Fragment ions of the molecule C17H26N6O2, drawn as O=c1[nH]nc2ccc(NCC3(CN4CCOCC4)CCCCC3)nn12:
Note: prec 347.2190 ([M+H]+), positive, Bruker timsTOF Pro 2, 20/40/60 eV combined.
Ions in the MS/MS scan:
<mz_array>100.0761 109.1015 152.0573 164.0574 204.1502 232.1559 260.1511 347.2196</mz_array>
<intensity_array>7.0 7.0 10.9 51.1 13.6 7.6 32.6 100.0</intensity_array>
<ann>"C5H10NO+" "C8H13+" "C5H6N5O+" "C6H6N5O+" "" "C12H18N5+" "C13H18N5O+" "C17H27N6O2+"</ann>
Collision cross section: 178.7
